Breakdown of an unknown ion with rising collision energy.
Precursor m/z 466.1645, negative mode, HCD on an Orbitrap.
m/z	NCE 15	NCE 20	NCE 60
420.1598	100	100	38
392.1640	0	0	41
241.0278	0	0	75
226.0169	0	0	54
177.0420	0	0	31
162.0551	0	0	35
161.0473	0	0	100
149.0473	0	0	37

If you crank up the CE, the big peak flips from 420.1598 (C20H26N3O5S-) to 161.0473 (C9H7NO2-).
Q: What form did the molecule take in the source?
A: [M+HCOO]-
Q: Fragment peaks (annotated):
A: 420.1598 C20H26N3O5S-, 392.1640 C19H26N3O4S-, 241.0278 C9H9N2O4S-, 226.0169 C9H8NO4S-, 162.0551 C9H8NO2-, 161.0473 C9H7NO2-, 149.0473 C8H7NO2-
Q: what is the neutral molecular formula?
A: C20H27N3O5S
Q: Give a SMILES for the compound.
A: CC1Oc2ccc(S(=O)(=O)N3CCC(C(=O)NC4CCCC4)CC3)cc2NC1=O
